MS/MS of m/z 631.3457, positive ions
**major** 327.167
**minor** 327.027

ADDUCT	[2M+Na]+
FORMULA	C17H24N2O3
INSTRUMENT	Bruker timsTOF Pro 2
COLLISION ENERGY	20 eV
CCS	263.8
